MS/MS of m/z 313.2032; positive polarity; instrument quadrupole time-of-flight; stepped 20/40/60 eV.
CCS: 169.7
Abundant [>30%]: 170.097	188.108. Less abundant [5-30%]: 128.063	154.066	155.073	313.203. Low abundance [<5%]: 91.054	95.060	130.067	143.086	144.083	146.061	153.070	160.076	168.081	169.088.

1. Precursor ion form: [M+H]+
2. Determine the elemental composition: C18H24N4O
3. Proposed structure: Cc1ccc(N2CCCC2)c(C(=O)N(C)Cc2nccn2C)c1
